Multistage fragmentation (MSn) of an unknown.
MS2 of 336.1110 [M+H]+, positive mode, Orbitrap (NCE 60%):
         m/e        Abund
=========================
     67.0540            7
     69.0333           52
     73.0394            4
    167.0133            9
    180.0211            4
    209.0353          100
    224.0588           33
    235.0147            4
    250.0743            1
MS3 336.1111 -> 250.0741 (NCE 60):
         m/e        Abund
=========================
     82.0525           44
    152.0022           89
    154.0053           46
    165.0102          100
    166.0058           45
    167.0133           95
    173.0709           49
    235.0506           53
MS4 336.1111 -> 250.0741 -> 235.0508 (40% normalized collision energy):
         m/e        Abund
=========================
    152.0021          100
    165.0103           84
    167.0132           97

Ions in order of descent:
C16H19ClN3O3+ -(C4H6O2)-> C12H13ClN3O+ -(CH3)-> C11H10ClN3O+
What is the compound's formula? C16H18ClN3O3. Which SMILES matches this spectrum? COc1ccc(Cl)cc1-c1cc(NC(=O)CC2CCOC2)n[nH]1.
